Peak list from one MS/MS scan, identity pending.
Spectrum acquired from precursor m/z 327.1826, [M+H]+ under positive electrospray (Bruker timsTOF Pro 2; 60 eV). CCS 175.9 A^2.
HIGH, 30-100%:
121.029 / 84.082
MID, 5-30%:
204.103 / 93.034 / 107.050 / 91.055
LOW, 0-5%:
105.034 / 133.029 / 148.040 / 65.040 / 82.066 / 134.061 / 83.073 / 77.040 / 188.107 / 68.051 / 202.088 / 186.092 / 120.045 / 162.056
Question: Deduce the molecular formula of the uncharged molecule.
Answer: C18H22N4O2
Question: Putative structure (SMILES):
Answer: O=C(c1ccccc1OCC1CC1)N1CCCC1Cn1cncn1
